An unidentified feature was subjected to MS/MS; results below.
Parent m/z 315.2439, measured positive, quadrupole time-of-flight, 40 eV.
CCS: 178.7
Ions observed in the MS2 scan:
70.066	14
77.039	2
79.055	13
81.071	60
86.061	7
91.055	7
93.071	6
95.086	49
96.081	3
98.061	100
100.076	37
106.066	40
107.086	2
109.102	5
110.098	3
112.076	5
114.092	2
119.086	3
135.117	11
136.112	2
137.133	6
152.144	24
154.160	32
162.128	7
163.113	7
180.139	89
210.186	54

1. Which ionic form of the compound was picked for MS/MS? [M+H]+
2. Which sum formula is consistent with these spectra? C20H30N2O
3. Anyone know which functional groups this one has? amide, primary amine, benzene ring, pyrrolidine
4. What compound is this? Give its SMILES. CC(C(=O)N1CCCC1CC1CCCC1)C(N)c1ccccc1
